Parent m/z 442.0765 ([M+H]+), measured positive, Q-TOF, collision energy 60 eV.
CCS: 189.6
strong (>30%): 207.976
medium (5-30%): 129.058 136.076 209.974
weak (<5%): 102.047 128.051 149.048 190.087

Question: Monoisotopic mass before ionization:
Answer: 441.0688
Question: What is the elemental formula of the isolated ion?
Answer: C21H21BrN3O3+
Question: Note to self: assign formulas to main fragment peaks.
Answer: 207.976 C9H7BrN+; 136.076 C8H10NO+; 129.058 C9H7N+
Question: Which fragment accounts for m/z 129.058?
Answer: C9H7N+
Question: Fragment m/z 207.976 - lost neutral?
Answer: C12H14N2O3
Question: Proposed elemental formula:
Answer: C21H20BrN3O3
Question: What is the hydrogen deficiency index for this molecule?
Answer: 13
Question: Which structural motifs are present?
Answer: amide, lactam, methoxy, benzene ring, indole, aryl bromide
Question: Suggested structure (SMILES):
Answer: COc1ccc(N2CC(C(=O)NCc3cc4cc(Br)ccc4[nH]3)CC2=O)cc1
